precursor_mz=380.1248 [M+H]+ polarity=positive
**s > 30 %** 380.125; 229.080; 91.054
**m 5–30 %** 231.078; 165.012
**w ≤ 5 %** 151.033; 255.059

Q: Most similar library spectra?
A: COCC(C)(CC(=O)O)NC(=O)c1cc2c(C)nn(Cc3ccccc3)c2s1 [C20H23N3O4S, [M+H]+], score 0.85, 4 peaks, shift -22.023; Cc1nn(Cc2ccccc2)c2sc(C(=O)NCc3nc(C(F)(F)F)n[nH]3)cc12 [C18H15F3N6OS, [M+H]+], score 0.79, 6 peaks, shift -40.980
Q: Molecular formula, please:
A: C18H19F2N3O2S
Q: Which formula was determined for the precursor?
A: C18H20F2N3O2S+
Q: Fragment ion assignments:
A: 229.080 C13H13N2S+; 91.054 C7H7+
Q: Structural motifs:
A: amide, alcohol, benzene ring, thiophene, pyrazole
Q: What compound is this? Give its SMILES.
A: Cc1nn(Cc2ccccc2)c2sc(C(=O)NCCC(O)C(F)F)cc12
Q: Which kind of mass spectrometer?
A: Bruker timsTOF Pro 2
Q: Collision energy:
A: 20 eV
Q: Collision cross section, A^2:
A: 195.3
